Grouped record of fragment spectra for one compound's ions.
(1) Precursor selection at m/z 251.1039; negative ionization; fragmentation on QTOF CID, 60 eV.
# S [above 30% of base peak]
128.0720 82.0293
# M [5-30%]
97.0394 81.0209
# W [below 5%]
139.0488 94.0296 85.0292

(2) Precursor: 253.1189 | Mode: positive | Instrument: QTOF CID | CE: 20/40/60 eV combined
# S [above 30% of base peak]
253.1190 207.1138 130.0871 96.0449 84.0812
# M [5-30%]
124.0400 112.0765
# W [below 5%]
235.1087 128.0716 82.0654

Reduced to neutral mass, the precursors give 252.1112 from 251.1039 as [M-H]-; 252.1116 from 253.1189 as [M+H]+.
Formula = C12H16N2O4
Fragments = from the [M+H]+ precursor, 207.1138 C11H15N2O2+, 130.0871 C6H12NO2+, 112.0765 C6H10NO+, 96.0449 C5H6NO+, 84.0812 C5H10N+
Smiles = c1c(CC(=O)N2CCC(C)(C(=O)O)C2)noc1C
Name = 3-methyl-1-[2-(5-methyl-1,2-oxazol-3-yl)acetyl]pyrrolidine-3-carboxylic acid
